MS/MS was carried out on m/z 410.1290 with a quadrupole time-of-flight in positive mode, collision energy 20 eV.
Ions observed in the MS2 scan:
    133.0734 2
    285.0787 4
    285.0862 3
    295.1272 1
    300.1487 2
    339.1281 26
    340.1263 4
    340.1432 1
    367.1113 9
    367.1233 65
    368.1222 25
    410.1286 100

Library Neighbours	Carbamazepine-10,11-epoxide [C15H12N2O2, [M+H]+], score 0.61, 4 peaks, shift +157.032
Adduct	[M+H-NH3]+
Neutral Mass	426.1474
Formula	C20H22N6O3S
Precursor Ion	C20H20N5O3S+
Fragments	367.1233 C19H19N4O2S+; 339.1281 C18H19N4OS+
Smiles	COc1ccc(-n2c(SC(C(=O)NC(N)=O)C(C)C)nnc2-c2ccncc2)cc1
